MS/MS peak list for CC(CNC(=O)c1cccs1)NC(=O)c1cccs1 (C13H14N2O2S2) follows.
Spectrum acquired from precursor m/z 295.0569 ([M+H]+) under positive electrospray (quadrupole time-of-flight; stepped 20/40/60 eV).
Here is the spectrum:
# s (>30%)
110.991 / 167.064
# m (5-30%)
82.995 / 168.048
# w (<5%)
110.006 / 277.046 / 295.058
CCS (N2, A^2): 166.8
